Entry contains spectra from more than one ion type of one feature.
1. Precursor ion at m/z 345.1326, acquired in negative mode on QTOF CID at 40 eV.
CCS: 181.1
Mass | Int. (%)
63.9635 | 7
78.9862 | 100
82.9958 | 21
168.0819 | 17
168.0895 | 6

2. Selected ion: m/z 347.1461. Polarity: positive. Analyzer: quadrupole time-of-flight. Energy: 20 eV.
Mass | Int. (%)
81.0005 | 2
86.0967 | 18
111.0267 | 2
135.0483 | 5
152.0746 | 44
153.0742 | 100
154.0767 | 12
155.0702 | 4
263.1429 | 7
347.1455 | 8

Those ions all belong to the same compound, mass 346.1399 from 345.1326 as [M-H]-, 346.1388 from 347.1461 as [M+H]+.
Formula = C15H26N2O3S2
Fragments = from the [M+H]+ precursor, 263.1429 C11H23N2O3S+; 153.0742 C9H13S+; 152.0746 C5H14NO2S+; 135.0483 C5H11O2S+; 86.0967 C5H12N+
Smiles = c1csc(C(NC(=O)NC(C)CCS(C)(=O)=O)C(C)(C)C)c1
